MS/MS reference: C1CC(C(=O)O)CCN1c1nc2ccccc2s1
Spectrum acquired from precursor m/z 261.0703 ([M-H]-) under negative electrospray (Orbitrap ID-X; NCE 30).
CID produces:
[123.014, 12%]
[134.007, 6%] C7H4NS-
[148.010, 4%] C7H4N2S-
[149.017, 19%] C7H5N2S-
[215.064, 2%] C12H11N2S-
[217.080, 100%] C12H13N2S-
[261.070, 20%] C13H13N2O2S-
